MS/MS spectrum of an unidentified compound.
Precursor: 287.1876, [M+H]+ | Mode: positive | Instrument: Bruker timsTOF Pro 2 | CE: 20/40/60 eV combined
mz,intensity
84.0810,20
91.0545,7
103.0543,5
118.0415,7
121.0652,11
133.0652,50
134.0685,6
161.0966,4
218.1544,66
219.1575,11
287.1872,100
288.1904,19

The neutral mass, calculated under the [M+H]+ assumption, is 287.1876 - 1.0073 = 286.1803 Da.
11 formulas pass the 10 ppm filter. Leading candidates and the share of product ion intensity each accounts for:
C13H23FN4O2 -0.6 ppm, 53%
C8H24ClFN8 +2.4 ppm, 32%
C16H22N4O +3.4 ppm, 82%
C9H19FN10 +8.8 ppm, 47%
Looks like C16H22N4O is the answer: fragments fit, +3.4 ppm, RDBE 8.
Peak-by-peak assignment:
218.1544 C14H20NO+, loss of C2H3N3
133.0652 C9H9O+, loss of C7H14N4
121.0652 C8H9O+, loss of C8H14N4
118.0415 C6H4N3+, loss of C10H19NO
103.0543 C8H7+, loss of C8H16N4O
91.0545 C7H7+, loss of C9H16N4O; benzyl/tropylium
84.0810 C5H10N+, loss of C11H13N3O; tetrahydropyridinium (piperidine type)
Substructures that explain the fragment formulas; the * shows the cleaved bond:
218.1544 *CCN1CCC(c2ccc(OC)cc2)CC1
121.0652 *C(*)c1ccc(OC)cc1
84.0810 *C1CCN(*)CC1
Confirmed: c1cc(C2CCN(CCn3cncn3)CC2)ccc1OC (C16H22N4O).
